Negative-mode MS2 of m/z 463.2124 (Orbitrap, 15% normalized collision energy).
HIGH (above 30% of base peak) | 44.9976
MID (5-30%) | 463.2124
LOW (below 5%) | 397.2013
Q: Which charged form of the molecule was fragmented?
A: [M+HCOO]-
Q: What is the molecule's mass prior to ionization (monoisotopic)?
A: 418.2156
Q: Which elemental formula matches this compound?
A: C24H31FO5
Q: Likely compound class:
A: Pregnane steroids
Q: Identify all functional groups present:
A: ester, ketone, alcohol, steroid-type tetracycle
Q: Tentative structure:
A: CC(=O)C1(OC(C)=O)CCC2C3CC(C)C4=CC(=O)C=CC4(C)C3(F)C(O)CC21C
Q: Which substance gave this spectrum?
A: Fluorometholone acetate
